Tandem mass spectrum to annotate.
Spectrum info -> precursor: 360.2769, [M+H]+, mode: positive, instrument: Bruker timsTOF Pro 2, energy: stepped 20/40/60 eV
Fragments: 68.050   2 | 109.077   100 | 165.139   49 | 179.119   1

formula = C20H33N5O
smiles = Cc1nn(C(C)(C)C)c(C)c1CNC(c1nccn1C)C1CCOCC1
